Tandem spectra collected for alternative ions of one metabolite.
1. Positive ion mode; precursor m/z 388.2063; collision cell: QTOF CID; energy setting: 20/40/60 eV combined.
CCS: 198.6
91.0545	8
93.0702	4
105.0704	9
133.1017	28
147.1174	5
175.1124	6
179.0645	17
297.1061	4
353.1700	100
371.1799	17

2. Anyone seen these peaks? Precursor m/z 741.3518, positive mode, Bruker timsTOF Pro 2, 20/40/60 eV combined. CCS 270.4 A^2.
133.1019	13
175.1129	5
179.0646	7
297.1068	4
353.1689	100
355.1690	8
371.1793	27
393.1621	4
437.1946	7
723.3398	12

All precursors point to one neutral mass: 370.1725 from 388.2063 as [M+NH4]+, 370.1723 from 741.3518 as [2M+H]+.
{"formula": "C21H26N2O2S", "fragments": "from the [M+NH4]+ precursor, 371.1799 C21H27N2O2S+; 353.1700 C21H25N2OS+; 179.0645 C9H11N2S+; 133.1017 C10H13+; 105.0704 C8H9+", "smiles": "c1(NC(=O)CC23CC4CC(CC(O)(C4)C2)C3)sc2c(c1C#N)CCCC2"}
